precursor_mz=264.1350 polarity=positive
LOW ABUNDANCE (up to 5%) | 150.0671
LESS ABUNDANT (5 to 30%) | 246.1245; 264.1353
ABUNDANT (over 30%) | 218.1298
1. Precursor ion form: [M+H]+
2. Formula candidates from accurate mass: C10H18FN3O4 (-1.6 ppm), C13H17N3O3 (+2.8 ppm), C11H22NO4P (-3.5 ppm), C13H20ClF2N (+9.5 ppm); 11 CHNOPSFCl formulas within 10 ppm
3. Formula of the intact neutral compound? C13H17N3O3
4. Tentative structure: C(=O)(c1ccc(C)nn1)N1CCCC(C)(C(=O)O)C1
5. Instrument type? Bruker timsTOF Pro 2
6. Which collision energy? 20 eV
7. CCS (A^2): 156.8
